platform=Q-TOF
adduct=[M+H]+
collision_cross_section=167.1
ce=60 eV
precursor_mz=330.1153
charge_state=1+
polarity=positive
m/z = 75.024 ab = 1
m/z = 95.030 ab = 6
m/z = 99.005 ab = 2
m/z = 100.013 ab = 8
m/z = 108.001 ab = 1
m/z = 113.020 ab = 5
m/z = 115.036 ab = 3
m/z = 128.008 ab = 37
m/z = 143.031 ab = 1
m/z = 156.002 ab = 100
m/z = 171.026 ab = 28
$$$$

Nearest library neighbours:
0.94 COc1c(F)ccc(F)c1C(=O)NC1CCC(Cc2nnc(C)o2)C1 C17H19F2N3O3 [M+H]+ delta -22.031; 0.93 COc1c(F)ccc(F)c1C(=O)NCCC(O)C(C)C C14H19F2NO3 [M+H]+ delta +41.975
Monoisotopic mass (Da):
329.1075
Which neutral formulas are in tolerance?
C15H17F2NO5 (+1.7 ppm), C10H18ClF2N5O3 (+4.3 ppm), C9H24N5O2PS2 (-8.8 ppm); 58 CHNOPSFCl formulas within 10 ppm
What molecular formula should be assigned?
C15H17F2NO5
What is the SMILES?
COCC1(C(=O)O)CCN(C(=O)c2c(F)ccc(F)c2OC)C1
